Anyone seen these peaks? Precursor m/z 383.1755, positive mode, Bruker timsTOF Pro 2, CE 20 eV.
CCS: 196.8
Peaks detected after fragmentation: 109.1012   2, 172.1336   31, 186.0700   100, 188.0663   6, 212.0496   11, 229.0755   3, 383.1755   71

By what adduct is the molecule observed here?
[M+H]+
Annotated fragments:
186.0700 C7H12N3OS+, 172.1336 C9H18NO2+
Formula:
C17H26N4O4S
What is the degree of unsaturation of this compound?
7
Best-matching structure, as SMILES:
CC(NC(=O)Nc1nnc(C2CCOCC2)s1)C1CC(C(=O)O)C1(C)C
